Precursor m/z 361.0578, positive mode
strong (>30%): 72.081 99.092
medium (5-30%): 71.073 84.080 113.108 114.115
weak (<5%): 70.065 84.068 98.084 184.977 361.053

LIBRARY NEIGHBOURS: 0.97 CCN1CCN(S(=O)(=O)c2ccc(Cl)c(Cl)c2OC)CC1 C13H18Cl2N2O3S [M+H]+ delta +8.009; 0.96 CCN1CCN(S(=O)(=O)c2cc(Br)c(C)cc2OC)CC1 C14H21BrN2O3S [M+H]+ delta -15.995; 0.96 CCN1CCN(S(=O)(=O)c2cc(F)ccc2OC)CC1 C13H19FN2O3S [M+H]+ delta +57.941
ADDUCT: [M+H]+
FORMULA: C14H21BrN2O2S
PRECURSOR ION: C14H22BrN2O2S+
GROUPS: tertiary amine; sulfonamide; benzene ring; piperazine; aryl bromide
NAME: 1-(2-bromo-4,5-dimethylbenzenesulfonyl)-4-ethylpiperazine
SMILES: CCN1CCN(S(=O)(=O)c2cc(C)c(C)cc2Br)CC1
INSTRUMENT: Bruker timsTOF Pro 2
COLLISION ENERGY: 40 eV
CCS: 172.0
